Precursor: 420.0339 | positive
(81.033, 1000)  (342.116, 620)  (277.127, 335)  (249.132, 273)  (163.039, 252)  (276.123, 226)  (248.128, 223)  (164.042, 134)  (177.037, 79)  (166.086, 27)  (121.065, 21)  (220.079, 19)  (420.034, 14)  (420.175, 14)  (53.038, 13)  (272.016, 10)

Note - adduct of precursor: [M+H]+
Which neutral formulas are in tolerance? C16H18ClNO6S2 (+0.5 ppm), C15H10FN7O3S2 (-1.0 ppm), C14H10Cl2F3N7O (-2.3 ppm), C17H6ClN9O3 (-3.8 ppm); 136 CHNOPSFCl formulas within 5 ppm
Which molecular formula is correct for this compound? C16H18ClNO6S2
Major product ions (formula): 81.033 C5H5O+
Canonical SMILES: COc1ccc(S(=O)(=O)N2CCC(S(=O)(=O)Cc3ccco3)C2)cc1Cl
Instrument: Orbitrap ID-X
Energy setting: NCE 15
